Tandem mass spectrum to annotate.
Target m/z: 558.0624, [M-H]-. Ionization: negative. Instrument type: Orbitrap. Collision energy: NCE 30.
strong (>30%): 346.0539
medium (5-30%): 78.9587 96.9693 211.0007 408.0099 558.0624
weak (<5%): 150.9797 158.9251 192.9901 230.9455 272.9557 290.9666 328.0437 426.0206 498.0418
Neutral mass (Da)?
559.0717
Composition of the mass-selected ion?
C15H22N5O14P2-
Q: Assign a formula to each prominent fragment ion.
211.0007 C5H8O7P-, 96.9693 H2O4P-, 78.9587 O3P-
Looking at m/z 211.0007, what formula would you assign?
C5H8O7P-
What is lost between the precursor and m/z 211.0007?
C10H14N5O7P
What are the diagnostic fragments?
96.9693 = dihydrogen phosphate; 78.9587 = metaphosphate
Which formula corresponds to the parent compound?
C15H23N5O14P2
Equivalents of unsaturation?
8
Compound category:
Purine nucleotides / Purine ribonucleotides
Structural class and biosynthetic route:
Carbohydrates > Nucleosides > Purine nucleos(t)ides
Functional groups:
aldehyde, alcohol, phosphate, imidazole, pyrimidine
Which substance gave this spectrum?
Adenosine 5'-diphosphoribose
Annotated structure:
Nc1ncnc2c1ncn2C1OC(COP(=O)(O)OP(=O)(O)OCC(O)C(O)C(O)C=O)C(O)C1O
Known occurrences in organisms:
Phaseolus vulgaris
